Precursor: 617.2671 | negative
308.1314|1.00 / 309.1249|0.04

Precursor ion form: [2M-H]-
Formula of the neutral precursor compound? C19H19NO3
Which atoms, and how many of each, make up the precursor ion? C38H37N2O6-
Product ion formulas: 308.1314 C19H18NO3-
Instrument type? Bruker timsTOF Pro 2
Energy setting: 20 eV
CCS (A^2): 244.4
